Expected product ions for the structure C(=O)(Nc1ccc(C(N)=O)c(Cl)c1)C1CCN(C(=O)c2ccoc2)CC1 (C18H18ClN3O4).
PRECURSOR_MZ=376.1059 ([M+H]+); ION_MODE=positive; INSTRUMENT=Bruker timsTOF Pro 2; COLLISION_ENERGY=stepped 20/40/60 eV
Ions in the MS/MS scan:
95.013 100 [C5H3O2+] | 359.081 52 [C18H16ClN2O4+] | 178.087 24 [C10H12NO2+] | 154.006 18 [C7H5ClNO+] | 206.082 18 [C11H12NO3+] | 376.107 11 [C18H19ClN3O4+] | 171.033 4 [C7H8ClN2O+] | 124.040 2 [C6H6NO2+]
Ion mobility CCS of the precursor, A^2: 177.8
